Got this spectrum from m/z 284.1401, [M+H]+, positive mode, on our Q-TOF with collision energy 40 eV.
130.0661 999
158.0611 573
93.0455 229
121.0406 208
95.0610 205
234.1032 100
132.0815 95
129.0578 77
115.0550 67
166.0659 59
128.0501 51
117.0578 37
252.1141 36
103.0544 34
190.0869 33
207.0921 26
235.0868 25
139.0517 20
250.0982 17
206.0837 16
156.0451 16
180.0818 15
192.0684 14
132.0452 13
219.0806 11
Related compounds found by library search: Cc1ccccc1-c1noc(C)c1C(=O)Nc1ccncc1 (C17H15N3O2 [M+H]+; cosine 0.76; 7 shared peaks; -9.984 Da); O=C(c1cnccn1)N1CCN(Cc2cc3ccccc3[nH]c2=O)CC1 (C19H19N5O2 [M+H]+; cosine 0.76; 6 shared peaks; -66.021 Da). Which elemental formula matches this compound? C16H17N3O2. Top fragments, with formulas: 158.0611 C10H8NO+; 130.0661 C9H8N+; 121.0406 C6H5N2O+; 95.0610 C5H7N2+; 93.0455 C5H5N2+. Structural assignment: COC1Cc2ccccc2N(C(=O)c2ccc(C)nn2)C1.
